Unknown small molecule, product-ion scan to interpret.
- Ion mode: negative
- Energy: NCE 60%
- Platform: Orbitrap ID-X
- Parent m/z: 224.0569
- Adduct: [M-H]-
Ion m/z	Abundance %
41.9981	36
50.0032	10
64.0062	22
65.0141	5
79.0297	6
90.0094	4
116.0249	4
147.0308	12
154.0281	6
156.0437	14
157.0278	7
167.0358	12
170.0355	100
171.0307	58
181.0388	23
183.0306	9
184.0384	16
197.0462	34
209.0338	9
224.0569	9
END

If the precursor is [M-H]-, then M = 224.0569 + 1.0073 = 225.0642 Da.
Considering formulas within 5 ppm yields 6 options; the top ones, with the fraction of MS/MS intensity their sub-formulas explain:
C11H15NS2 -1.8 ppm, 18%
C6H7F4N5 +1.9 ppm, 25%
C10H11NO5 +2.0 ppm, 12%
C7H12FNO6 -3.1 ppm, 56%
C11H7N5O -3.9 ppm, 100%
Note: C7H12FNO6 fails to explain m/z 170.0355, but C11H7N5O accounts for it as C9H4N3O-.
C11H7N5O explains the most fragment signal, so it is taken as the formula (-3.9 ppm, 11 rings plus double bonds).
Identify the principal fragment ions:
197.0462 C10H5N4O-, loss of hydrogen cyanide (CHN)
184.0384 C9H4N4O-, loss of C2H2N
181.0388 C9H3N5-, loss of C2H3O
170.0355 C9H4N3O-, loss of C2H2N2
167.0358 C9H3N4-, loss of C2H3NO
156.0437 C8H4N4-, loss of C3H2NO
41.9981 CNO-, loss of C10H6N4; cyanate
For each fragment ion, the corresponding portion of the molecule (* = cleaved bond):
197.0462 *c1c(C)nn2c1[nH]c(=O)c1cccnc12
184.0384 *c1nn2c([nH]c(=O)c3cccnc32)c1*
Compound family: Organoheterocyclic compounds > Pyridines and derivatives > Pyrazolylpyridines
It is KDM4D-IN-1, C11H7N5O; SMILES string Cc1nn2c([nH]c(=O)c3cccnc32)c1C#N.
